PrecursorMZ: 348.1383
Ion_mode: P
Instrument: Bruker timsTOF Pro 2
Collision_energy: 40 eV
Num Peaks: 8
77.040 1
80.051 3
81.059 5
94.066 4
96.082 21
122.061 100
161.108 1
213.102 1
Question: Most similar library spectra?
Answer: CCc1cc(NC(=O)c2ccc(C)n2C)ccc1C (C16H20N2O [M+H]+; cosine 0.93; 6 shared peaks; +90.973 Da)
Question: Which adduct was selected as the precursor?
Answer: [M+H]+
Question: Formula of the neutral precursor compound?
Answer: C17H21N3O3S
Question: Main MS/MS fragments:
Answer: 122.061 C7H8NO+; 96.082 C6H10N+; 81.059 C5H7N+
Question: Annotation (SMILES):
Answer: Cc1ccc(C(=O)Nc2ccc(S(=O)(=O)NCC3CC3)cc2)n1C
